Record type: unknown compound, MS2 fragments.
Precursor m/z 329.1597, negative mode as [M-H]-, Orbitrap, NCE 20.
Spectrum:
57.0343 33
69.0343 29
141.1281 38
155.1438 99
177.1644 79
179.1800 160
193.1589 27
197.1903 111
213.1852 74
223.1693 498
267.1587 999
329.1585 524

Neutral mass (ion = [M-H]-): 329.1597 + 1.0073 = 330.1670 Da.
24 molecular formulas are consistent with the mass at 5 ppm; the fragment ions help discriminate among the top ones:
C10H27N4O6P +0.5 ppm, 84%
C17H27FO3S +1.5 ppm, 100%
C16H26O7 -2.7 ppm, 100%
Tied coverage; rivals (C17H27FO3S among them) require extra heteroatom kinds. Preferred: C16H26O7, -2.7 ppm, RDBE 4.
So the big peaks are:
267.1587 C15H23O4-, loss of CH2O3
223.1693 C14H23O2-, loss of C2H2O5
213.1852 C13H25O2-, loss of C3O5
197.1903 C13H25O-, loss of C3O6
177.1644 C13H21-, loss of C3H4O7
155.1438 C10H19O-, loss of C6H6O6
141.1281 C9H17O-, loss of C7H8O6
The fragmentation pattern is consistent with CCCCCCCCCCC1C(=O)OC(C(=O)O)C1(O)C(=O)O, formula C16H26O7.
